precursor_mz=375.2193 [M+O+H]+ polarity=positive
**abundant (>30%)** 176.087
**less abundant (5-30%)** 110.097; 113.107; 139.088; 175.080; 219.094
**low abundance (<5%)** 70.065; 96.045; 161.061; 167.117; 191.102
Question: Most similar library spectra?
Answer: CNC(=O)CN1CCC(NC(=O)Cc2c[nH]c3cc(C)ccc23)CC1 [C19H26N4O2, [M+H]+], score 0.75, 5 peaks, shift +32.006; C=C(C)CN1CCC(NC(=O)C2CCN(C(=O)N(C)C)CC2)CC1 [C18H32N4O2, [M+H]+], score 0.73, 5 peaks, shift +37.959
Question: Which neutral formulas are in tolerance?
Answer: C20H27FN4O (+0.6 ppm), C17H28F2N4O2 (-2.6 ppm), C23H26N4 (+3.8 ppm), C12H26N10O3 (-5.1 ppm), C15H30N6O2S (+5.6 ppm); 34 CHNOPSFCl formulas within 10 ppm
Question: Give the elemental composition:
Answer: C20H27FN4O
Question: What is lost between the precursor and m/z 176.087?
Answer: C9H17N3O2
Question: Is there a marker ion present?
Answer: 70.065 = pyrrolinium (proline/pyrrolidine immonium)
Question: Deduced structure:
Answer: Cn1cc(CCNC(=O)N2CCC(N3CCCC3)C2)c2ccc(F)cc21
Question: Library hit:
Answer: N-[2-(6-fluoro-1-methyl-1H-indol-3-yl)ethyl]-[1,3'-bipyrrolidine]-1'-carboxamide
Question: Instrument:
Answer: Bruker timsTOF Pro 2
Question: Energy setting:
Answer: 40 eV
Question: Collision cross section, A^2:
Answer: 179.1
